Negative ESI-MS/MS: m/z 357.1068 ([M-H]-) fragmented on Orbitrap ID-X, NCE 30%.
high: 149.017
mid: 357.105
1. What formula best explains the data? C22H18N2OS
2. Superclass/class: Benzene and substituted derivatives / Diphenylmethanes
3. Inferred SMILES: O=C(CC(c1ccccc1)c1ccccc1)Nc1nc2ccccc2s1
4. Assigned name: IGS-1.76
